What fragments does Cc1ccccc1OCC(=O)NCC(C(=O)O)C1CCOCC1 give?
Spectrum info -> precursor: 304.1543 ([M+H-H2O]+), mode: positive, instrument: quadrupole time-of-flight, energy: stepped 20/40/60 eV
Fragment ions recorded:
**DOMINANT [30-100%]** 95.0495 139.0761
**INTERMEDIATE [5-30%]** 77.0391 91.0553 94.0659 97.0650 152.0714 304.1534
**MINOR [0-5%]** 81.0701 93.0706 95.0859 96.0573 121.0651 196.0990 276.1599
